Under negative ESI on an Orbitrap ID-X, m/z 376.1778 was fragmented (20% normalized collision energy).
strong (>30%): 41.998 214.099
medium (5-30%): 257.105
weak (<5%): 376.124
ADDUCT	[M-H]-
FORMULA	C21H23N5O2
GROUPS	urea; benzene ring; pyridine; pyrazole
SMILES	Cc1cnccc1CCNC(=O)Nc1cccc(-c2n[nH]c3c2COCC3)c1
